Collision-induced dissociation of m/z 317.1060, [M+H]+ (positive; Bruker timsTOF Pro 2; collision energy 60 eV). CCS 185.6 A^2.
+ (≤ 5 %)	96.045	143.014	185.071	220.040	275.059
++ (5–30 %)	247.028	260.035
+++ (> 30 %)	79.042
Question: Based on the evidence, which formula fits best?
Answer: C17H17ClN2O2
Question: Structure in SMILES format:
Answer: CC(C(=O)Nc1ccc(Oc2ccncc2)c(Cl)c1)C1CC1
Question: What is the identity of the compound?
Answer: N-[3-chloro-4-(pyridin-4-yloxy)phenyl]-2-cyclopropylpropanamide
